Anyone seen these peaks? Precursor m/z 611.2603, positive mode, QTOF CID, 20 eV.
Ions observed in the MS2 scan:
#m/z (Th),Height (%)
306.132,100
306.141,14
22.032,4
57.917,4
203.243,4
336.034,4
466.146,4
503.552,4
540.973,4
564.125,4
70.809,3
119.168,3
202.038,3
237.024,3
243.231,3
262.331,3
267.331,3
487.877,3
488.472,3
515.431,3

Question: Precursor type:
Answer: [2M+H]+
Question: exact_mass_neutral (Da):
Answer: 305.1263
Question: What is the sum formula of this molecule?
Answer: C16H19NO5
